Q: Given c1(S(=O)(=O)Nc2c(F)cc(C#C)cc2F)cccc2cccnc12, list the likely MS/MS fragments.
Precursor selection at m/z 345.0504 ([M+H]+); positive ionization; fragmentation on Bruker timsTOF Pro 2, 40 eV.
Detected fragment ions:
# M/Z,int
101.0390,4
128.0500,100
153.0390,24
192.0118,6
Ion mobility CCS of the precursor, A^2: 170.4
